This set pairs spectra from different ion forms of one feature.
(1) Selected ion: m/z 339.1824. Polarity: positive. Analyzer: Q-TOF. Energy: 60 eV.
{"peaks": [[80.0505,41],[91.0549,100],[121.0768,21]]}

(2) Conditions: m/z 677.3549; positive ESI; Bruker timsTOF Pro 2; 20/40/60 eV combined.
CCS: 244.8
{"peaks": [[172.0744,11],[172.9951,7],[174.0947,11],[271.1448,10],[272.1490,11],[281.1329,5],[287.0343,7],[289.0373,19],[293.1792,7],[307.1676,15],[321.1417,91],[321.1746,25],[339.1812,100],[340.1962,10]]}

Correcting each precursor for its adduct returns 338.1751 from 339.1824 as [M+H]+, 338.1738 from 677.3549 as [2M+H]+.
1. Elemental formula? C19H22N4O2
2. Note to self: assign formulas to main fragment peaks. from the [2M+H]+ precursor, 339.1812 C19H23N4O2+, 172.0744 C11H10NO+
3. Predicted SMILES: Cc1nc(C)c(C(=O)NC2CCN(Cc3ccccc3)C2=O)nc1C
4. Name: N-(1-benzyl-2-oxopyrrolidin-3-yl)-3,5,6-trimethylpyrazine-2-carboxamide
